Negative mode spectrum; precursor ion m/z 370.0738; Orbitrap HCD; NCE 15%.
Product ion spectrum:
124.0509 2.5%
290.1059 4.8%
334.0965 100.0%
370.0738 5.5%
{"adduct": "[M+Cl]-", "neutral_mass": "335.1037", "candidate_formulas": "C16H18ClN3O3 (+2.2 ppm), C13H25Cl2F2NS (-2.6 ppm), C13H22Cl2F3NO (+4.0 ppm), C14H14FN5O4 (+4.2 ppm); 35 CHNOPSFCl formulas within 5 ppm", "formula": "C16H18ClN3O3", "smiles": "OC(=O)c1ccn(CC(=O)NC(C)(C)Cc2ccccc2Cl)n1"}
